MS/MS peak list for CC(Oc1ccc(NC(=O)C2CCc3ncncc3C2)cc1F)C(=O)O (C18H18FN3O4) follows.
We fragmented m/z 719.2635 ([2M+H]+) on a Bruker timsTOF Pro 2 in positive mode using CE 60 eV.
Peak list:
133.0766	36
149.0227	7
161.0725	16
360.1358	100
Collision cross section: 247.9
